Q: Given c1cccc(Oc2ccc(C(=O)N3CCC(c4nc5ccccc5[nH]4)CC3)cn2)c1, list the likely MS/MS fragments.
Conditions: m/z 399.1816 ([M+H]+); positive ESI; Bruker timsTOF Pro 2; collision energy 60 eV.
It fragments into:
Mass,Rel. Int.,Annotation
77.039,0.12,C6H5+
95.013,0.15,
104.050,0.22,
115.055,0.42,
122.024,0.03,C6H4NO2+
130.066,0.06,C9H8N+
141.058,0.05,C10H7N+
142.066,0.59,C10H8N+
169.052,0.02,
170.061,1.00,C11H8NO+
198.056,0.56,C12H8NO2+
